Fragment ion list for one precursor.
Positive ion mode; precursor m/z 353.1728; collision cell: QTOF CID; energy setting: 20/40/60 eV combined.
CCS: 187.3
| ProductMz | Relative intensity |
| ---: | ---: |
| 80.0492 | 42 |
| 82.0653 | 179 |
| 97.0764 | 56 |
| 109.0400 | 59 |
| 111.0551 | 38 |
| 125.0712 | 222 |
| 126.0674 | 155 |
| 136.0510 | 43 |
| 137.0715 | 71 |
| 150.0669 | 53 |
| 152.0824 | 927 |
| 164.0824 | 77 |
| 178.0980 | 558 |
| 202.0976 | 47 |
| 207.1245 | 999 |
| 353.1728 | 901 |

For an [M+H]+ ion, the uncharged species has mass 353.1728 - 1.0073 = 352.1655 Da.
10 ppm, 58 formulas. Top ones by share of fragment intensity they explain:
C13H23F3N6S -0.5 ppm, 100%
C15H21FN6O3 -1.1 ppm, 100%
C18H20N6O2 +2.1 ppm, 100%
C17H24N2O6 +5.9 ppm, 100%
Equal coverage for C18H20N6O2 and C17H24N2O6 in the MS/MS; the formula we report is C18H20N6O2 (+2.1 ppm, RDBE 12).
Major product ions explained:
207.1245 C10H15N4O+, loss of C8H6N2O
178.0980 C9H12N3O+, loss of C9H9N3O
164.0824 C8H10N3O+, loss of C10H11N3O
152.0824 C7H10N3O+, loss of C11H11N3O
137.0715 C7H9N2O+, loss of C11H12N4O
126.0674 C5H8N3O+, loss of C13H13N3O
82.0653 C5H8N+, loss of C13H13N5O2
Substructures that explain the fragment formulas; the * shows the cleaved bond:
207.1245 *CN1CCN(c2nccn(C)c2=O)CC1
178.0980 *CCN(CC*)c1nccn(C)c1=O
126.0674 *N(*)c1nccn(C)c1=O
Confirmed: Cn1ccnc(N2CCN(Cc3nc4ccccc4c(=O)[nH]3)CC2)c1=O (C18H20N6O2).
